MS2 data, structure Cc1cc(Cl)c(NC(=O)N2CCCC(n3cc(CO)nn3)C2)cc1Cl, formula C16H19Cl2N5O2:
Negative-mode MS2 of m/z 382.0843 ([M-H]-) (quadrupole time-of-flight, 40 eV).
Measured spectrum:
**strong** 98.037 [C3H4N3O-]
**medium** 68.026 [C2H2N3-]; 153.104 [C8H13N2O-]; 199.968 [C8H4Cl2NO-]
**weak** 173.988 [C7H6Cl2N-]; 283.042 [C13H13Cl2N2O-]
